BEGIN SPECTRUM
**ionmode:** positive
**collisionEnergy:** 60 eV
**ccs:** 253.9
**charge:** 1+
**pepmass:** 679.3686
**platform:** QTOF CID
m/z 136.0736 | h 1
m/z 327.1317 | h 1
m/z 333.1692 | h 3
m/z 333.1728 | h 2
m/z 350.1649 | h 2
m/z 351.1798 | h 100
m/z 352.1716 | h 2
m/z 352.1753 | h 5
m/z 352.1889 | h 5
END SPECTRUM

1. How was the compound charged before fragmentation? [2M+Na]+
2. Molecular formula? C18H24N4O2
3. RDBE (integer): 9
4. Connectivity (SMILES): CC(C)(C)C(=O)NCC(=O)Nc1cc(CCc2ccccc2)n[nH]1
